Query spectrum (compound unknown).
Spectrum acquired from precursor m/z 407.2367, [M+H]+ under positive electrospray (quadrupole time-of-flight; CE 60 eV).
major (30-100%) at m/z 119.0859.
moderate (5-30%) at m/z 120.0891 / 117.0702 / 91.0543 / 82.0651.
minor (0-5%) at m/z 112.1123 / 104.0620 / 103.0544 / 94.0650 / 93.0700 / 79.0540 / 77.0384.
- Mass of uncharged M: 406.2290
- Which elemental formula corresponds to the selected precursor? C22H35N2O3S+
- Identify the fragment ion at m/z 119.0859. C9H11+
- Formula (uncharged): C22H34N2O3S
- Ring/double-bond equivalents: 7
- Structural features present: amide, sulfonamide, benzene ring, piperidine
- Report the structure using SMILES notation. Cc1cc(C)c(S(=O)(=O)N2CCC(C(=O)NC3CCCCCC3)CC2)c(C)c1
